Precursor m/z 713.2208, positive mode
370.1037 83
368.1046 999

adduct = [2M+Na]+
neutral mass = 345.1147
formula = C17H19N3O3S
instrument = Bruker timsTOF Pro 2
collision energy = 20 eV
ccs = 257.1
